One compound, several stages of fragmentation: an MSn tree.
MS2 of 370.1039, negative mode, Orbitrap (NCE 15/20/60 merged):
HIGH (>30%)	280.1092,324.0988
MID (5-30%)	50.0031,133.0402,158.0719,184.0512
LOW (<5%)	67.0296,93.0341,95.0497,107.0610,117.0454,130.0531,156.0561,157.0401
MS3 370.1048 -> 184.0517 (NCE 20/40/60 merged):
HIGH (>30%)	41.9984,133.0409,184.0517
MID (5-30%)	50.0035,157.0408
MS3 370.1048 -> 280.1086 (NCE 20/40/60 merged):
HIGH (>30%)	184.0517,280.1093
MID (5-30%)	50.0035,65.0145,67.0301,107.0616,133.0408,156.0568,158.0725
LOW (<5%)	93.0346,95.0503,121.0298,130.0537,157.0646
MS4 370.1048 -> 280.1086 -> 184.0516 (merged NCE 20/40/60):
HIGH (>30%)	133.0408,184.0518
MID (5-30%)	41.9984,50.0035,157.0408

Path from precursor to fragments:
C18H16N3O6- -(C8H10O5)-> C10H6N3O-
C18H16N3O6- -(C2H2O4)-> C16H14N3O2- -(C6H8O)-> C10H6N3O-
How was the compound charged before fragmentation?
[M+HCOO]-
What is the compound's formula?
C17H15N3O4
2D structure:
Cc1ccc(CC(=O)Nc2cccc(-n3ccc(C(=O)O)n3)c2)o1
